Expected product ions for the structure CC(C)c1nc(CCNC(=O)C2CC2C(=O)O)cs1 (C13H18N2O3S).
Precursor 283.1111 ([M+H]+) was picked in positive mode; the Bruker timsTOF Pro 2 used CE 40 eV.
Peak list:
171.095	9	C8H15N2S+
156.065	6	C7H10NO3+
154.069	100	C8H12NS+
142.069	36	C7H12NS+
139.045	33	C7H9NS+
138.038	7	C7H8NS+
113.024	34	C5H5O3+
85.011	61
